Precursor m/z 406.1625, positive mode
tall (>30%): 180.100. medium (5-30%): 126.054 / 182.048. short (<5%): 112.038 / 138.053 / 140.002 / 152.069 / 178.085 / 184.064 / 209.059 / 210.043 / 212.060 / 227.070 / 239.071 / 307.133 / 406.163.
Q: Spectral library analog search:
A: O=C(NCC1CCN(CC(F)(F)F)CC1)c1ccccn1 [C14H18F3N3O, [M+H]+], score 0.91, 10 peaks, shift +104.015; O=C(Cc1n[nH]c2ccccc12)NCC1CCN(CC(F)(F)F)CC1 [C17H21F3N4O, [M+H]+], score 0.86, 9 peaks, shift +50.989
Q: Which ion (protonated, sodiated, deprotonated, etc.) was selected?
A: [M+H]+
Q: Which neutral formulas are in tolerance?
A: C17H28FN3O3S2 (-1.0 ppm), C11H29FN7O2PS2 (+1.6 ppm), C17H23ClF3N5O (+2.2 ppm), C11H22F3N7O6 (-7.8 ppm), C21H17F2N7 (+9.6 ppm); 130 CHNOPSFCl formulas within 10 ppm
Q: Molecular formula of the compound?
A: C17H23ClF3N5O
Q: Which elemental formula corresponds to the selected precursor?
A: C17H24ClF3N5O+
Q: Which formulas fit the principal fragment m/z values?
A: 182.048 C8H9ClN3+, 180.100 C8H13F3N+
Q: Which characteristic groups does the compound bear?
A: amide; tertiary amine; piperidine; pyrrolidine; pyrimidine; trifluoromethyl; aryl chloride
Q: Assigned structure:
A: O=C(NCC1CCN(CC(F)(F)F)CC1)c1nc(N2CCCC2)ncc1Cl
Q: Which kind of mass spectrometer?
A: Bruker timsTOF Pro 2
Q: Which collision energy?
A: 40 eV
Q: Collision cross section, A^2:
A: 197.0
